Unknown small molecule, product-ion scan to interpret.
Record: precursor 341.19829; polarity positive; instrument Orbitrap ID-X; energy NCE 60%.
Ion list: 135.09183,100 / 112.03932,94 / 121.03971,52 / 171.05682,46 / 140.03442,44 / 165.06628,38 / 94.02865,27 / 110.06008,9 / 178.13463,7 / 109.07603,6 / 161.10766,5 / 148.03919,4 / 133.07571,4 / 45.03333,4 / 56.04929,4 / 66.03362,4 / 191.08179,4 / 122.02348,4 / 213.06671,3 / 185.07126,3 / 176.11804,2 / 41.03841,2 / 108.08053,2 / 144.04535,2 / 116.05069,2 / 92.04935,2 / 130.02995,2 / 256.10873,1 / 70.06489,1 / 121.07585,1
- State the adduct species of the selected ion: [M+H]+
- Neutral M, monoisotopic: 340.1899
- Assignment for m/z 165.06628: C8H9N2O2+
- If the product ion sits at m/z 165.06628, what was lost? C11H16N2
- What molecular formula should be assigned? C19H24N4O2
- Index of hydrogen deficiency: 10
- Structure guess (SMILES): Cc1ccnc(N2CCN(C(=O)c3cccc(OC(C)C)n3)CC2)c1
